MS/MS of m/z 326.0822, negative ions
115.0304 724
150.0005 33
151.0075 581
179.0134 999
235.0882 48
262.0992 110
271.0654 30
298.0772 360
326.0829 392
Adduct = [M-H]-
Neutral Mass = 327.0887
Formula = C16H14ClN5O
Smiles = Cc1cc(C)cc(NC(=O)c2ccc(-n3cnnn3)cc2Cl)c1
Instrument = Bruker timsTOF Pro 2
Collision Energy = 20 eV
Ccs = 184.0
